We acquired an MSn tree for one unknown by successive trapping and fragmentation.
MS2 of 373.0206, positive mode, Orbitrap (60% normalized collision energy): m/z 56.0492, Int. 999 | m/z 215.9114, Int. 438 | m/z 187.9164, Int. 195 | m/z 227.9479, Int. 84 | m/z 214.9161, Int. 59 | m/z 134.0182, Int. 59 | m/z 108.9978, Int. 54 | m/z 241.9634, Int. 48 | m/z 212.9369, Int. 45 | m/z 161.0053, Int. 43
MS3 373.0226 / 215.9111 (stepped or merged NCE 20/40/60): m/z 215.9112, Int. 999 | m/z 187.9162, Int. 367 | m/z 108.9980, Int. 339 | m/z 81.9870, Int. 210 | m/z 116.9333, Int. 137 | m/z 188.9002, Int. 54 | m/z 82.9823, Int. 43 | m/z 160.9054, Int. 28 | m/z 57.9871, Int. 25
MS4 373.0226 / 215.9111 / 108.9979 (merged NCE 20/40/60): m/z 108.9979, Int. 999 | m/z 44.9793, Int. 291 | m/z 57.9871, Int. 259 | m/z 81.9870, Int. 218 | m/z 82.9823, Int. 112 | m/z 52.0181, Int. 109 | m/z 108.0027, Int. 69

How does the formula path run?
C14H18BrN2O3S+, minus C8H15NO2 gives C6H3BrNOS+, minus CBrO gives C5H3NS+
adduct	[M+H]+
formula	C14H17BrN2O3S
smiles	CC1=C(C(=O)OC(C)C)C(c2ccc(Br)s2)NC(=O)N1C
